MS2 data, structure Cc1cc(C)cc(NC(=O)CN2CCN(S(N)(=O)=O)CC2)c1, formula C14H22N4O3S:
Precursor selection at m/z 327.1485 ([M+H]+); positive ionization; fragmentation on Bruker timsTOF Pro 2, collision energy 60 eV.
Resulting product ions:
+++ [above 30% of base peak]: [70.0662; 97.0767; 99.0922]
++ [5-30%]: [68.0509; 82.0534; 83.0613; 84.0691; 85.0770; 134.0972; 149.0385; 178.0654]
+ [below 5%]: [105.0701; 132.0811; 160.0779]
